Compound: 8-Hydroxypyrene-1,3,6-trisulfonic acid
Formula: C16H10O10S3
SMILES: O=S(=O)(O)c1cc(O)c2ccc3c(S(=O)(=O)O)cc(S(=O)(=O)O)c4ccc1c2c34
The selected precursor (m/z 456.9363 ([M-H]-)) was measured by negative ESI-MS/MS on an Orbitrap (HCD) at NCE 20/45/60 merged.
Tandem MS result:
> 79.9569 13 (O3S-),
> 146.9606 9,
> 174.9552 7,
> 189.0705 7,
> 217.0650 5,
> 232.0515 9,
> 233.0600 62,
> 297.0214 66 (C16H9O4S-),
> 320.8853 6,
> 376.9783 28 (C16H9O7S2-),
> 456.9348 100 (C16H9O10S3-)
